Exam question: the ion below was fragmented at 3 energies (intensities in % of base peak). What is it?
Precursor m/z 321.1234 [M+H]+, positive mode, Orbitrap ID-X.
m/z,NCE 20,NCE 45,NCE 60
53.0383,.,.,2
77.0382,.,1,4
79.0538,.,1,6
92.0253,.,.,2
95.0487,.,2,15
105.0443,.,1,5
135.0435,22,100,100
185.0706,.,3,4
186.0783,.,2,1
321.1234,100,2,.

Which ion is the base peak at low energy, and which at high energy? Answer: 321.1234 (C19H17N2O3+) and 135.0435 (C8H7O2+), respectively.
1. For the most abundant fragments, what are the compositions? 135.0435 C8H7O2+, 95.0487 C6H7O+
2. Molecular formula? C19H16N2O3
3. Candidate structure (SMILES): COc1ccccc1C(=O)N1CCn2c1cc1ccccc1c2=O
